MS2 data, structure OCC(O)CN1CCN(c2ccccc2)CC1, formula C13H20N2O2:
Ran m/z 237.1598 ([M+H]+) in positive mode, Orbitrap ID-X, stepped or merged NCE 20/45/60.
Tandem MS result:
+++ >30%: [237.159]
++ 5-30%: [56.049	70.065	84.081	104.049	118.065	118.086	120.081	132.081	160.099]
+ <5%: [42.034	95.049	100.075	103.054	175.123]
